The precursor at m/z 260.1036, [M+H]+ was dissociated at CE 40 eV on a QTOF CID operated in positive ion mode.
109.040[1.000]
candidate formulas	C7H19Cl2N5O (-1.3 ppm), C10H14FN3O4 (-2.0 ppm), C13H13N3O3 (+2.4 ppm), C10H17ClF3NO (+4.8 ppm); 21 CHNOPSFCl formulas within 10 ppm
formula	C13H13N3O3
fragments	109.040 C5H5N2O+
smiles	C(=O)(Nc1cccc(C(=O)OC)c1)c1cc(C)n[nH]1
